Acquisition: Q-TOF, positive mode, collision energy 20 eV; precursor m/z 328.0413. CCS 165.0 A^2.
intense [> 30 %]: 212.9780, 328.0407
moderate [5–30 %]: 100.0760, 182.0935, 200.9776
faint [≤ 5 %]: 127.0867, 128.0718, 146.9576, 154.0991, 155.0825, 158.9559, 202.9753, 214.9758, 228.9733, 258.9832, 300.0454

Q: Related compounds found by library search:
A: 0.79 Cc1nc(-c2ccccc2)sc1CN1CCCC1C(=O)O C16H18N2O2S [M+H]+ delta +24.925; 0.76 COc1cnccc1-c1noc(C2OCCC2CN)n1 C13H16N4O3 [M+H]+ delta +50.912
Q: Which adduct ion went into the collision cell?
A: [M+H]+
Q: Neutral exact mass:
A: 327.0331
Q: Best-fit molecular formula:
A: C11H14BrN5O2
Q: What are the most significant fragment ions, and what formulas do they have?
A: 212.9780 C6H6BrN4+; 200.9776 C5H6BrN4+; 182.0935 C8H12N3O2+; 158.9559 C4H4BrN2+; 154.0991 C7H12N3O+; 100.0760 C5H10NO+
Q: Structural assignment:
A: CC1CNCC(c2nc(Cn3cc(Br)cn3)no2)O1
Q: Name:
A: (2R,6R)-2-{3-[(4-bromo-1H-pyrazol-1-yl)methyl]-1,2,4-oxadiazol-5-yl}-6-methylmorpholine
